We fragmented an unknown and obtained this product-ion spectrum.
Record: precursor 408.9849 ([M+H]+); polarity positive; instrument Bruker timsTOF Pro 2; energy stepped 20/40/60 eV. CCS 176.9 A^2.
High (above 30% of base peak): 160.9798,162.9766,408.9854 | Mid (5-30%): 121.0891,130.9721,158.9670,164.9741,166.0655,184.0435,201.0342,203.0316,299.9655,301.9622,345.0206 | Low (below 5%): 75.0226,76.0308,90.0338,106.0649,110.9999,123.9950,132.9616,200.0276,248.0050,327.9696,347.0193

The [M+H]+ assignment implies a neutral mass of 408.9849 - 1.0073 = 407.9776 Da.
Candidates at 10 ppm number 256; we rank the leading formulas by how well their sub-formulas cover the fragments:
C13H12Cl2FN4O2PS -0.8 ppm, 100%
C14H14Cl2N2O4S2 +1.0 ppm, 99%
C16H7F2N2O5PS -1.3 ppm, 98%
C9H11ClF2N4O6S2 -0.1 ppm, 96%
Candidate C14H14Cl2N2O4S2 preferred (+1.0 ppm, RDBE 8); candidates such as C13H12Cl2FN4O2PS achieve the same coverage only with more heteroatom kinds.
Breaking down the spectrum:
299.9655 C12H8Cl2NO2S+, loss of C2H7NO2S
184.0435 C8H10NO2S+, loss of C6H5Cl2NO2S
110.9999 C6H4Cl+, loss of C8H11ClN2O4S2
These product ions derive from S(=O)(=O)(Nc1cc(Cl)ccc1Cl)c1cccc(S(=O)(=O)N(C)C)c1, molecular formula C14H14Cl2N2O4S2.
